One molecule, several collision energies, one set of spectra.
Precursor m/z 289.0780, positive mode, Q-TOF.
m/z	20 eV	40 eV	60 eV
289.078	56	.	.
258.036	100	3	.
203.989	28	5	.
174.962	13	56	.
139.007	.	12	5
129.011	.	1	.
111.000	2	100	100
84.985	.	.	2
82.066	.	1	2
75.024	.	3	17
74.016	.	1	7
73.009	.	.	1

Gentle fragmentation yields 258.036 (C11H13ClNO2S+) as the main ion, while stronger fragmentation makes 111.000 (C4H3N2S+) the main ion.
Adduct	[M+H]+
Fragments	258.036 C11H13ClNO2S+; 203.989 C7H7ClNO2S+; 174.962 C6H4ClO2S+; 111.000 C4H3N2S+; 75.024 C6H3+
Formula	C12H17ClN2O2S
Smiles	CNC1CCCN(S(=O)(=O)c2ccc(Cl)cc2)C1
Name	1-(4-chlorobenzenesulfonyl)-N-methylpiperidin-3-amine
